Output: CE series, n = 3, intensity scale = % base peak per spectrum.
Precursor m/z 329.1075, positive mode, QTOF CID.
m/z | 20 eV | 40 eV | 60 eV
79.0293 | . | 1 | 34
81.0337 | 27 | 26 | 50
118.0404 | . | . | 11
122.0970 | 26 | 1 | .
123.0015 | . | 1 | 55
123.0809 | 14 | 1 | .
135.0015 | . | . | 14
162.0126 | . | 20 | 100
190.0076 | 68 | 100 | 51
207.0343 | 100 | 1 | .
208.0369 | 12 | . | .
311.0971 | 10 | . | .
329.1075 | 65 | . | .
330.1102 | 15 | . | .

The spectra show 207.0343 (C8H7N4OS+) as the strongest signal at low energy, with 162.0126 (C7H4N3S+) taking its place at high energy.
{"adduct": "[M+H]+", "fragments": "207.0343 C8H7N4OS+; 190.0076 C8H4N3OS+; 162.0126 C7H4N3S+; 135.0015 C6H3N2S+; 123.0809 C8H11O+; 123.0015 C5H3N2S+; 122.0970 C8H12N+; 81.0337 C5H5O+", "formula": "C16H16N4O2S", "smiles": "C(Cc1ccco1)C(C)NC(=O)c1csc(-c2ncccn2)n1"}
